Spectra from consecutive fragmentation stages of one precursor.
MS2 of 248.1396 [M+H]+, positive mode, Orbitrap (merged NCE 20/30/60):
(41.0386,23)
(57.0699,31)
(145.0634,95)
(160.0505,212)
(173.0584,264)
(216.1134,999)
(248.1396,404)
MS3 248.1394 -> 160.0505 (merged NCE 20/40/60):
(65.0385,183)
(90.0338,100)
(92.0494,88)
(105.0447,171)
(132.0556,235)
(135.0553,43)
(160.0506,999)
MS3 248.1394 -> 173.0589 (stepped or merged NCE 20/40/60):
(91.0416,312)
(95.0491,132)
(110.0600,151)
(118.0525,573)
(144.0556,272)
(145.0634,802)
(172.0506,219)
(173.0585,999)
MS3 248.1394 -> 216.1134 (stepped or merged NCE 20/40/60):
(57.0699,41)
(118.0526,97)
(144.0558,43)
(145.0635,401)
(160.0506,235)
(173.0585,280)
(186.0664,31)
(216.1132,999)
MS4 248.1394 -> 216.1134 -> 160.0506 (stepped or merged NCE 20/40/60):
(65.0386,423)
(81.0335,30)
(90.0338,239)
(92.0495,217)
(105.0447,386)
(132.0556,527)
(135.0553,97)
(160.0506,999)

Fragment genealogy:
C13H18N3O2+ -(C5H12O)-> C8H6N3O+
C13H18N3O2+ -(CH4O)-> C12H14N3O+ -(C4H8)-> C8H6N3O+
1. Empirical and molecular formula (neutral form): C13H17N3O2
2. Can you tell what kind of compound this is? Organoheterocyclic compounds > Benzimidazoles > 2-benzimidazolylcarbamic acid esters
3. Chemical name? Parbendazole
4. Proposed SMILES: CCCCc1ccc2nc(NC(=O)OC)[nH]c2c1
